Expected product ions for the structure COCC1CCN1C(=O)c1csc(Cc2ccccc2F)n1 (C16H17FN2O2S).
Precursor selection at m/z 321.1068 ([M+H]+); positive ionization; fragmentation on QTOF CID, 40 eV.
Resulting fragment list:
strong, 30-100%:
220.0235
medium, 5-30%:
109.0453; 152.0096; 192.0285
weak, 0-5%:
191.0206; 238.0337
CCS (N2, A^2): 172.0
